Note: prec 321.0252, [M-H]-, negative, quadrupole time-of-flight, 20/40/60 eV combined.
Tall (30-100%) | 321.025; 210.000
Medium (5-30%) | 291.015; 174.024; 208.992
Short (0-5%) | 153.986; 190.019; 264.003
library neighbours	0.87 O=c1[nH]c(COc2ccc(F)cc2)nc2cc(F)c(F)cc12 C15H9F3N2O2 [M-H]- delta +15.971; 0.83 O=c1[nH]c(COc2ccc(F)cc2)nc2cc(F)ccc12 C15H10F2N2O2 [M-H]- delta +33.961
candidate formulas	C16H7FN4OS (+0.1 ppm), C10H6F4N4O4 (-0.1 ppm), C15H9ClF2N2O2 (+1.3 ppm), C9H13F3O7S (-2.9 ppm), C8H8F2N6O4S (+9.0 ppm); 101 CHNOPSFCl formulas within 10 ppm
formula	C15H9ClF2N2O2
fragments	210.000 C9H4ClFN2O-, 208.992 C9H3ClFN2O-, 174.024 C9H3FN2O-
smiles	O=c1[nH]c(COc2ccc(F)cc2)nc2cc(F)c(Cl)cc12
